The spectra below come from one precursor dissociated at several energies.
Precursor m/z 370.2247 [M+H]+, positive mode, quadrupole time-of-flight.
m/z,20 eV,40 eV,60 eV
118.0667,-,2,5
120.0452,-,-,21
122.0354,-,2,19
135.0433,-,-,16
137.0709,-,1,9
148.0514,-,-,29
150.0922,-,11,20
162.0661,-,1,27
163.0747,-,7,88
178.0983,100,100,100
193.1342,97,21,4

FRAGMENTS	193.1342 C11H17N2O+, 178.0983 C9H12N3O+, 150.0922 C9H12NO+, 148.0514 C7H6N3O+, 122.0354 C5H4N3O+, 120.0452 C7H6NO+
FORMULA	C20H27N5O2
SMILES	COc1ccccc1N1CCN(C(=O)Nc2cnc(C(C)(C)C)nc2)CC1
